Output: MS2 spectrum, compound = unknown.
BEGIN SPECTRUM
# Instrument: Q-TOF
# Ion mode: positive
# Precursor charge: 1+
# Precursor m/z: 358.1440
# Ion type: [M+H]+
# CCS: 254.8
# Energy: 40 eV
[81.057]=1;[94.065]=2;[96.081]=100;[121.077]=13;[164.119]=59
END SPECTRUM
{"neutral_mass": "357.1356", "precursor_ion": "C18H21ClN5O+", "fragments": "164.119 C9H14N3+; 121.077 C7H9N2+; 96.081 C6H10N+", "formula": "C18H20ClN5O", "rdbe": "11", "groups": "tertiary amine, benzene ring, piperidine, imidazole, aryl chloride", "smiles": "Clc1cccc(-c2noc(CCN3CCC(c4ncc[nH]4)CC3)n2)c1"}
